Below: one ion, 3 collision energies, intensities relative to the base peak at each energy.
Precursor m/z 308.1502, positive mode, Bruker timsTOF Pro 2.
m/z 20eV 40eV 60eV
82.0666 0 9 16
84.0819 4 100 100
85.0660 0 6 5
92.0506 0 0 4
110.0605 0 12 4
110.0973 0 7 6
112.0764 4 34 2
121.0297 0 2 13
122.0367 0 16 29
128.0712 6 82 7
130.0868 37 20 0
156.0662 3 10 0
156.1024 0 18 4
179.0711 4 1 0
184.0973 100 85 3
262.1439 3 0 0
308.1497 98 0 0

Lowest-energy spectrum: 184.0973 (C9H14NO3+) on top. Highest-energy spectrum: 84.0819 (C5H10N+) on top.
Name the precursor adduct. [M+H]+
Which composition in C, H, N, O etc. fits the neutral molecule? C16H21NO5
Which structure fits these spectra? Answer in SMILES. COc1ccccc1OCCC(=O)N1CCC(C)(C(=O)O)C1
